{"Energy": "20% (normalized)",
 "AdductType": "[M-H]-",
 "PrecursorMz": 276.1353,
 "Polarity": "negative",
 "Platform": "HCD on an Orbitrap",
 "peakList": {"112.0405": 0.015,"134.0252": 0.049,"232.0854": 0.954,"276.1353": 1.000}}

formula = C14H19N3O3
fragments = 232.0854 C12H12N2O3-, 134.0252 C7H4NO2-
smiles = NCCOc1ccc(NC(=O)C2CCC(=O)NC2)cc1
